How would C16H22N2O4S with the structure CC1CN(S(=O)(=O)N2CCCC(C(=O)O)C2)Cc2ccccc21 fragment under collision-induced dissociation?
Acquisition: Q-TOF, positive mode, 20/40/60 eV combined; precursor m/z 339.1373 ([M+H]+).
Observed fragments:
{"peakList": [[84.0817, 14.9, "C5H10N+"], [91.0547, 4.8, "C7H7+"], [105.0706, 4.7, "C8H9+"], [112.0764, 5.0, "C6H10NO+"], [117.0660, 7.3], [118.0728, 4.0], [129.0708, 3.2, "C10H9+"], [130.0667, 8.7, "C9H8N+"], [131.0787, 11.6], [144.0819, 28.2, "C10H10N+"], [146.0977, 25.0, "C10H12N+"], [148.1130, 7.2, "C10H14N+"], [164.0388, 14.1, "C5H10NO3S+"], [192.0333, 3.6, "C6H10NO4S+"], [210.0593, 4.2, "C10H12NO2S+"], [293.1326, 18.2, "C15H21N2O2S+"], [321.1276, 100.0, "C16H21N2O3S+"], [339.1381, 41.6, "C16H23N2O4S+"]]}
CCS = 170.9
